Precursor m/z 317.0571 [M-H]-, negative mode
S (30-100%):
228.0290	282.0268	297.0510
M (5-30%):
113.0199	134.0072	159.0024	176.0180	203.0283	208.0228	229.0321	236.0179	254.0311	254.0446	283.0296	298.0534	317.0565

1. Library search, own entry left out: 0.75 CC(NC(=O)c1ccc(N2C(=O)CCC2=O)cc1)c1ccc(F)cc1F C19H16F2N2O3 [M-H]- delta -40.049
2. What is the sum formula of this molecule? C16H12F2N2OS
3. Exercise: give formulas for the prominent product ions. 297.0510 C16H10FN2OS-; 282.0268 C15H7FN2OS-; 176.0180 C9H6NOS-; 159.0024 C8H3N2S-; 134.0072 C7H4NS-
4. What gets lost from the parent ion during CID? FH (hydrogen fluoride) to 297.0510
5. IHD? 11
6. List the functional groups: amide; benzene ring; thiazole; aryl fluoride
7. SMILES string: CC(NC(=O)c1ccc2ncsc2c1)c1cccc(F)c1F
8. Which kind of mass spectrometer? Bruker timsTOF Pro 2
9. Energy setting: 20 eV
10. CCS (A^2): 173.3
